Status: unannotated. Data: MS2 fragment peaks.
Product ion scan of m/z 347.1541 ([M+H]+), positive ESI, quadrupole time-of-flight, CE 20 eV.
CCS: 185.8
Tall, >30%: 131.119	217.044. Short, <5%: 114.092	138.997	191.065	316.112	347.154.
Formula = C17H22N4O2S
Smiles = CNC(=O)C(C)(C)CNC(=O)Nc1nc(Cc2ccccc2)cs1
